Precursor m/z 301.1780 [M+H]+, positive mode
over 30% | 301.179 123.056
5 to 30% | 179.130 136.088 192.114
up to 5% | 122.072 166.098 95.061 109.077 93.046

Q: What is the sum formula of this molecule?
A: C15H20N6O
Q: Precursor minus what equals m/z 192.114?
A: C5H7N3
Q: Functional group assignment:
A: amide, piperazine, pyrazole, pyrimidine
Q: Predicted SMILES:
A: CCc1cc(C(=O)N2CCN(c3ccnc(C)n3)CC2)[nH]n1
Q: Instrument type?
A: Bruker timsTOF Pro 2
Q: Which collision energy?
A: stepped 20/40/60 eV
Q: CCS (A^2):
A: 178.9
